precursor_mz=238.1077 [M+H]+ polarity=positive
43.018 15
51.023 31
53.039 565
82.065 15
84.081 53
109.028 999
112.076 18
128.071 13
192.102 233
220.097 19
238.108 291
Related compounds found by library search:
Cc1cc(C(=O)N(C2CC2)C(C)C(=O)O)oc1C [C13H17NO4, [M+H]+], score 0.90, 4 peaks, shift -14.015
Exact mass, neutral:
237.1001
Which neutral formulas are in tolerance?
C12H15NO4 (+1.3 ppm), C9H16FNO5 (-3.5 ppm), C7H16ClN5O2 (+4.9 ppm); 5 CHNOPSFCl formulas within 5 ppm
State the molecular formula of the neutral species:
C12H15NO4
Mass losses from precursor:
CH2O2 (formic acid (or H2O + CO)) to 192.102
Annotated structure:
Cc1ccc(C(=O)N2CCC(C)(C(=O)O)C2)o1
Instrument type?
Orbitrap ID-X, MSn scans merged into one pseudo-MS2
Which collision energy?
stepped or merged NCE 20/30/40/60
